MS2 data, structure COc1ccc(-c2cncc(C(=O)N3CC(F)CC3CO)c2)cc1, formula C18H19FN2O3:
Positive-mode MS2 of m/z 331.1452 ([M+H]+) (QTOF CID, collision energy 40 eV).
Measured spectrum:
```
102.071 <8.7> (C5H9FN+)
155.073 <9.8> (C11H9N+)
169.053 <30.8> (C11H7NO+)
171.068 <13.6> (C11H9NO+)
184.076 <100.0> (C12H10NO+)
186.091 <29.8> (C12H12NO+)
212.071 <51.2> (C13H10NO2+)
214.087 <99.7>
230.081 <21.8>
311.140 <10.7> (C18H19N2O3+)
316.123 <8.5> (C17H17FN2O3+)
331.146 <48.7> (C18H20FN2O3+)
```
